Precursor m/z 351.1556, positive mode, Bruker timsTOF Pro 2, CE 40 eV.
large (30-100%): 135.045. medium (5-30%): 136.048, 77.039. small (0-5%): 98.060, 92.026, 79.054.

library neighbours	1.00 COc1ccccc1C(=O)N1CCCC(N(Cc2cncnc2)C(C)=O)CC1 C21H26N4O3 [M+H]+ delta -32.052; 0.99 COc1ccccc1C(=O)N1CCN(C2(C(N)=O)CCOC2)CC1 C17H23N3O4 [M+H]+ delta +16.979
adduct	[M+H]+
formula	C17H22N2O6
fragments	135.045 C8H7O2+; 77.039 C6H5+
diagnostic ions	135.045 = methylenedioxybenzyl or methoxybenzoyl, 77.039 = phenyl
groups	carboxylic acid, amide, methoxy, benzene ring, morpholine
smiles	COc1ccccc1C(=O)N1CCOC(CN(CC(=O)O)C(C)=O)C1
